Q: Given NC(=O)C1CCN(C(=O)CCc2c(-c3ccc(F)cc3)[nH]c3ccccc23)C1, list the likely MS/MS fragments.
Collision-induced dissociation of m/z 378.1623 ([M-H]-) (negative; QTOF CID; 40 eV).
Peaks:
[70.0300, 54][C3H4NO-] [113.0724, 999][C5H9N2O-] [155.0829, 179][C7H11N2O2-] [210.0734, 85][C14H9FN-]
CCS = 182.4
